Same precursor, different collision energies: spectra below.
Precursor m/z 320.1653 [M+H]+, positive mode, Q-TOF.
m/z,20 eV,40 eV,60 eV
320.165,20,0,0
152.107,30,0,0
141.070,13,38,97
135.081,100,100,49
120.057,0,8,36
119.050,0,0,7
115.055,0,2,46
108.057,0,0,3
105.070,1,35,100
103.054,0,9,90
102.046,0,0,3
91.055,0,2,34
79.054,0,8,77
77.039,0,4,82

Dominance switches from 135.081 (C9H11O+) to 105.070 (C8H9+) across the collision energy range.
Question: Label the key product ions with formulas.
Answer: 152.107 C9H14NO+; 141.070 C11H9+; 135.081 C9H11O+; 120.057 C8H8O+; 115.055 C9H7+; 105.070 C8H9+; 103.054 C8H7+; 91.055 C7H7+
Question: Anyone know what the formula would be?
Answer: C21H21NO2
Question: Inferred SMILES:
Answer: COc1ccc(CCNC(=O)Cc2ccc3ccccc3c2)cc1
